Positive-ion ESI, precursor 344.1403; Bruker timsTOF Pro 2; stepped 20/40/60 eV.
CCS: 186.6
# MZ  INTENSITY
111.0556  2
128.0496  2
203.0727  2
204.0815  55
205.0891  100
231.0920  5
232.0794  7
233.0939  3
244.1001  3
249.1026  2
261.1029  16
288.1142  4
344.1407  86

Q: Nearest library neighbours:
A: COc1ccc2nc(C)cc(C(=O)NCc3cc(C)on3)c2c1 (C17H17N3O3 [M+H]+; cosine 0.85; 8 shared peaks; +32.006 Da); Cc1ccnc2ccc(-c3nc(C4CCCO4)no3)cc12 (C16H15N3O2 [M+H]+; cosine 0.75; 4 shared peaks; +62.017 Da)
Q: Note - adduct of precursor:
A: [M+H]+
Q: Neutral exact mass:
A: 343.1321
Q: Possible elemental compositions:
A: C21H17N3O2 (+2.8 ppm), C16H15F2N7 (-7.8 ppm), C13H24F3N3S2 (-9.8 ppm); 61 CHNOPSFCl formulas within 10 ppm
Q: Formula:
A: C21H17N3O2
Q: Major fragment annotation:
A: 261.1029 C17H13N2O+, 231.0920 C16H11N2+, 205.0891 C15H11N+, 204.0815 C15H10N+
Q: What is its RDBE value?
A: 15
Q: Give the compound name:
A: N-[(5-methyl-1,2-oxazol-3-yl)methyl]-2-phenylquinoline-4-carboxamide
Q: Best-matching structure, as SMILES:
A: Cc1cc(CNC(=O)c2cc(-c3ccccc3)nc3ccccc23)no1
